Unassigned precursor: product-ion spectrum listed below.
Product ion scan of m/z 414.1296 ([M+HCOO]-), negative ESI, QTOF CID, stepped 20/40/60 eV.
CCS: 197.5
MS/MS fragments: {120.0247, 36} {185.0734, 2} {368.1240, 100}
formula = C20H20FN3OS
smiles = c1(CNc2cccc(C(=O)N3CCSCC3)c2C)cc(F)ccc1C#N
name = 4-fluoro-2-({[2-methyl-3-(thiomorpholine-4-carbonyl)phenyl]amino}methyl)benzonitrile
